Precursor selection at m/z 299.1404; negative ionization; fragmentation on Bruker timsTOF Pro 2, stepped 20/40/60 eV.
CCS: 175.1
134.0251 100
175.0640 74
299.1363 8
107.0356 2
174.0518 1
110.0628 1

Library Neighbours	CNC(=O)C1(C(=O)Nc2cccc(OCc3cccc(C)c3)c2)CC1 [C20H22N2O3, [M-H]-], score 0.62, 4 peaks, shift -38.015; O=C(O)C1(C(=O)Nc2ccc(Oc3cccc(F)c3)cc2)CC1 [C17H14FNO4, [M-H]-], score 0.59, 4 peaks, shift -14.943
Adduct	[M-H]-
Candidate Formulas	C17H20N2O3 (+0.9 ppm), C14H21FN2O4 (-2.9 ppm), C9H25ClN6OS (-7.4 ppm), C17H20F4 (-8.1 ppm), C12H26F2N2S2 (-9.6 ppm); 33 CHNOPSFCl formulas within 10 ppm
Formula	C17H20N2O3
Groups	amide, benzene ring
Smiles	c1c(NC(=O)C2CC2)cccc1OCc1ncc(C(C)C)o1
